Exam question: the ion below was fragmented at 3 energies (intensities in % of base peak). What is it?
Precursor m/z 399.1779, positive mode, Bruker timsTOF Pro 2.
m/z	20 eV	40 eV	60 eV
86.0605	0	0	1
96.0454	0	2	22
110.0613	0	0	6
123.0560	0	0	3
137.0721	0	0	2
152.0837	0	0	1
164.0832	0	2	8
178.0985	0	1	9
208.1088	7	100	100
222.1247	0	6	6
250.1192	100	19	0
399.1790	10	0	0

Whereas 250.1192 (C12H16N3O3+) is the most intense fragment under gentle conditions, 208.1088 (C10H14N3O2+) prevails under harsh ones.
Ionized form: [M+H]+. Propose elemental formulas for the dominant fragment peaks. 250.1192 C12H16N3O3+, 208.1088 C10H14N3O2+. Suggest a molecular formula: C19H22N6O4. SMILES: Cc1nc(N2CCOCC2)[nH]c(=O)c1CCC(=O)Nc1ccc2[nH]c(=O)[nH]c2c1.
